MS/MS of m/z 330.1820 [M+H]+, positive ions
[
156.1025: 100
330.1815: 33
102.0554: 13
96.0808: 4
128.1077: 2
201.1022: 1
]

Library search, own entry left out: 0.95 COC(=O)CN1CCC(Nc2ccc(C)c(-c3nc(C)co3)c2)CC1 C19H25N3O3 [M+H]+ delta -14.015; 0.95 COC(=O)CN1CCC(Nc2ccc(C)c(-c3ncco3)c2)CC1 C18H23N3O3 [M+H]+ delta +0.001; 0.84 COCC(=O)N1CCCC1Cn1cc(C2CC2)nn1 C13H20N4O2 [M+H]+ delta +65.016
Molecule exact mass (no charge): 329.1739
From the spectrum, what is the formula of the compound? C18H23N3O3
What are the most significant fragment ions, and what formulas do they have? 156.1025 C8H14NO2+; 102.0554 C4H8NO2+; 96.0808 C6H10N+
Interpret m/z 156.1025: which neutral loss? C10H10N2O
Groups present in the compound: ester, methoxy, tertiary amine, aniline nitrogen, benzene ring, piperidine
Canonical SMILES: c1(NC2CCN(CC(=O)OC)CC2)cc(-c2ncco2)ccc1C
MS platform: Bruker timsTOF Pro 2
Energy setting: 20 eV
Collision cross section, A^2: 178.4
